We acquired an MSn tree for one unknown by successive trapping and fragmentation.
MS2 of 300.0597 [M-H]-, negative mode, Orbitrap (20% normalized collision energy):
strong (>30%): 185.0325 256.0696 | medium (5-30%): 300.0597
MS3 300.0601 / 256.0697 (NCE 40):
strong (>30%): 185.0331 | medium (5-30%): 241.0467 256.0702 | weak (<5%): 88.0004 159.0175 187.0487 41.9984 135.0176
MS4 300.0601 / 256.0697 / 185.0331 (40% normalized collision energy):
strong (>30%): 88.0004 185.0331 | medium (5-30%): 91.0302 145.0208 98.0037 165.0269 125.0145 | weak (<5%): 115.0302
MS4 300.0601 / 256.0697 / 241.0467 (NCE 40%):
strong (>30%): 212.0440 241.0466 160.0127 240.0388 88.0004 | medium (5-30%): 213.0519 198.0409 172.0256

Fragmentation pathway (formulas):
C12H9F3N3O3-, minus CO2 gives C11H9F3N3O-, minus C3H5NO gives C8H4F3N2-
C12H9F3N3O3-, minus CO2 gives C11H9F3N3O-, minus CH3 gives C10H6F3N3O-
Which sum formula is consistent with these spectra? C12H10F3N3O3. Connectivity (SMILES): CC(NC(=O)c1ccn2cc(C(F)(F)F)nc2c1)C(=O)O.
